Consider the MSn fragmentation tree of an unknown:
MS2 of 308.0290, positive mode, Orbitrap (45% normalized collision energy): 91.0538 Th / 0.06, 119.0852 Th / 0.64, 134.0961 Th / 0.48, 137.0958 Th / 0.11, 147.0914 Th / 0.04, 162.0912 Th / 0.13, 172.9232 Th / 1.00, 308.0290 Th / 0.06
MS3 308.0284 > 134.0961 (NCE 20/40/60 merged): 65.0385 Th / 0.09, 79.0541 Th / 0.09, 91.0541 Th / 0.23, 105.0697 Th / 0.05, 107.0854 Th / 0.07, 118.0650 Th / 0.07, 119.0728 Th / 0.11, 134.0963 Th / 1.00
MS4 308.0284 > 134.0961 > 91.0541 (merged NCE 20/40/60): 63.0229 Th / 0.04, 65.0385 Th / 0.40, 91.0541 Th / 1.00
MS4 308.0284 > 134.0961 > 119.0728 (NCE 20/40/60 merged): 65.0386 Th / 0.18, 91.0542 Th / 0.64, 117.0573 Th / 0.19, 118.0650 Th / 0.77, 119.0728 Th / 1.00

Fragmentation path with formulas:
C14H15BrNO2+ -(C5H3BrO2)-> C9H12N+ -(C2H5N)-> C7H7+
C14H15BrNO2+ -(C5H3BrO2)-> C9H12N+ -(CH3)-> C8H9N+
adduct	[M+H]+
formula	C14H14BrNO2
smiles	Cc1cc(C)c(NC(=O)c2ccc(Br)o2)c(C)c1
name	5-bromo-N-mesityl-2-furamide
